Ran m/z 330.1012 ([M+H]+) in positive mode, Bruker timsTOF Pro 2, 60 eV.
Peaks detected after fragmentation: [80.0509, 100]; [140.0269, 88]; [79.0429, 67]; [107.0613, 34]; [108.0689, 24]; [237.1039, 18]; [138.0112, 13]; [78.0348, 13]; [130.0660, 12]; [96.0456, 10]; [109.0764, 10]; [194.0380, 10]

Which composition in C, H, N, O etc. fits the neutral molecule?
C17H16ClN3O2
Give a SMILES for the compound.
CN(C(=O)c1ccncc1)C1CCN(c2ccccc2Cl)C1=O
